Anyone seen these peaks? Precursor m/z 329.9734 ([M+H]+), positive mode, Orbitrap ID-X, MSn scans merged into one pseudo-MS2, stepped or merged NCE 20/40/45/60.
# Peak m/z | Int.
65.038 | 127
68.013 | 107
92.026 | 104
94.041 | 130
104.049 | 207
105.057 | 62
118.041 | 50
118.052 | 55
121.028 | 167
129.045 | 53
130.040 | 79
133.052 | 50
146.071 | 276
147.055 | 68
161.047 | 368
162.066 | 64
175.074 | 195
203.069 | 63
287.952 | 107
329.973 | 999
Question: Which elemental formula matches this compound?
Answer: C10H8IN3O2
Question: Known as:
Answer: 2-amino-6-(4-iodophenoxy)-4-pyrimidinol
Question: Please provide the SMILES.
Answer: c1cc(Oc2cc(=O)[nH]c(N)n2)ccc1I
